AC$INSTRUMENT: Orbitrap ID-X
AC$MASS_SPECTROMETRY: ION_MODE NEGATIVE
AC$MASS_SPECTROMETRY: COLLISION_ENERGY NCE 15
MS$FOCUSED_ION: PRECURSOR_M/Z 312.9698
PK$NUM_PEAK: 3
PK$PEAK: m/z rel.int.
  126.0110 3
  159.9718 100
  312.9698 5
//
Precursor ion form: [M-H]-
Monoisotopic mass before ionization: 313.9780
Elemental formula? C13H9Cl3N2O
Q: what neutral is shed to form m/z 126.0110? C7H3Cl2NO
IHD? 9
How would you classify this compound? Benzene and substituted derivatives / Halobenzenes
Best-matching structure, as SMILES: N(C(=O)Nc1ccc(Cl)cc1)c1ccc(Cl)c(Cl)c1
Compound: Triclocarban
